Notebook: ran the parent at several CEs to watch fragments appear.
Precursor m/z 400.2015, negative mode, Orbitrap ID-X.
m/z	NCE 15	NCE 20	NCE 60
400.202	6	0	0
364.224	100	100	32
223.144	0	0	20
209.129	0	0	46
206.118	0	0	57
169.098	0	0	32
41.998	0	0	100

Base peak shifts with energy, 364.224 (C19H30N3O4-) first, then 41.998 (CNO-) at the top of the ramp.
Q: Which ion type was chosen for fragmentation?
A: [M+Cl]-
Q: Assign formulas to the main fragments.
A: 364.224 C19H30N3O4-; 223.144 C12H19N2O2-; 209.129 C11H17N2O2-; 206.118 C12H16NO2-; 169.098 C8H13N2O2-; 41.998 CNO-
Q: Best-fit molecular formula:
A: C19H31N3O4
Q: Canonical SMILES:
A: CC1CC(C)(C)CC2(C1)NC(=O)N(CC(=O)NC(C)(CO)C1CC1)C2=O
